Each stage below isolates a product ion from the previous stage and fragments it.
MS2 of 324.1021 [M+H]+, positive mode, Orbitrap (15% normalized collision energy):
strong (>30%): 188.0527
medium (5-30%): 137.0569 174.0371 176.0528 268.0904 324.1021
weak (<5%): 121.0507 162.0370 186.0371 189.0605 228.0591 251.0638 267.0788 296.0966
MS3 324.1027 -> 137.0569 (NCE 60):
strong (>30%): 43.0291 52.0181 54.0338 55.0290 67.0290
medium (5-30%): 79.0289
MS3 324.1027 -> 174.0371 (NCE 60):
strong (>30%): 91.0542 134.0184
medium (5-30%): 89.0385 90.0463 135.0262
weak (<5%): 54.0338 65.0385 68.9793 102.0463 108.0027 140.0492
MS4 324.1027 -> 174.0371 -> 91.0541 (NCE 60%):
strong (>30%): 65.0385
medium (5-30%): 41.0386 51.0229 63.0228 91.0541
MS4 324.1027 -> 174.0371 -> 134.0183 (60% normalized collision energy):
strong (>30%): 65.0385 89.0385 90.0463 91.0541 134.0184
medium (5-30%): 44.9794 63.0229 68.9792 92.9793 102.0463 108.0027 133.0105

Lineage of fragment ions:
C15H14N7S+ -(C11H9NS)-> C4H5N6+
C15H14N7S+ -(C5H6N6)-> C10H8NS+ -(C2H2N)-> C8H6S+
Composition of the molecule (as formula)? C15H13N7S. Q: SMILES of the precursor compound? c1(CCNc2ccc3nnnn3n2)nc(-c2ccccc2)cs1.
